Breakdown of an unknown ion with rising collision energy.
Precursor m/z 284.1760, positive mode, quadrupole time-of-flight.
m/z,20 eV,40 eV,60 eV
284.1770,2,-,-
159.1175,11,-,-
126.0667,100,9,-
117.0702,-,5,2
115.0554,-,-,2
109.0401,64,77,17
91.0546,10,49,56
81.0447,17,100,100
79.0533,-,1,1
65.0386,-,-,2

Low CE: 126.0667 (C5H8N3O+) most intense. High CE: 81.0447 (C4H5N2+) most intense.
{"adduct": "[M+H]+", "fragments": "159.1175 C12H15+, 126.0667 C5H8N3O+, 109.0401 C5H5N2O+, 91.0546 C7H7+, 81.0447 C4H5N2+", "formula": "C17H21N3O", "smiles": "O=C(Cc1ccn[nH]1)NC1(Cc2ccccc2)CCCC1"}
